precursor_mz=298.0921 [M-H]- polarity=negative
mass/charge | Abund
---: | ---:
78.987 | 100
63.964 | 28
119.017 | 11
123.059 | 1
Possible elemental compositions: C14H18FNO3S (+0.8 ppm), C11H19F2NO4S (-3.0 ppm), C9H14ClN9O (-5.4 ppm); 34 CHNOPSFCl formulas within 10 ppm
Which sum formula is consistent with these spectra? C14H18FNO3S
Translate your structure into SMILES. Cc1cc(C(=O)NCC2(S(C)(=O)=O)CC2)cc(C)c1F
Proper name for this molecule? 4-fluoro-N-[(1-methanesulfonylcyclopropyl)methyl]-3,5-dimethylbenzamide
Instrument: Bruker timsTOF Pro 2
CE: 40 eV
CCS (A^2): 171.8
